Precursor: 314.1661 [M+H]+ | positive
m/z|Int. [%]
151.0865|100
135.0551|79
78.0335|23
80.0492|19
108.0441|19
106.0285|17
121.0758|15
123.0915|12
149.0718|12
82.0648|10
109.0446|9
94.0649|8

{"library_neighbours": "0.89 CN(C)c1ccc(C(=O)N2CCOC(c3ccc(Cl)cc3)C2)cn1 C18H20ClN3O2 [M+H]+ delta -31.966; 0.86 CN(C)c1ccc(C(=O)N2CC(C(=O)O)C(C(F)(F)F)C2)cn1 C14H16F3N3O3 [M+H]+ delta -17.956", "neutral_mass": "313.1590", "formula": "C18H20FN3O", "fragments": "151.0865 C8H11N2O+; 135.0551 C7H7N2O+; 123.0915 C7H11N2+; 121.0758 C7H9N2+; 108.0441 C6H6NO+; 106.0285 C6H4NO+; 80.0492 C5H6N+; 78.0335 C5H4N+", "diagnostic_ions": "109.0446 = fluorobenzyl", "smiles": "CN(C)c1ccc(C(=O)N2CCC(c3ccccc3F)C2)cn1", "instrument": "Orbitrap ID-X", "collision_energy": "60% (normalized)"}
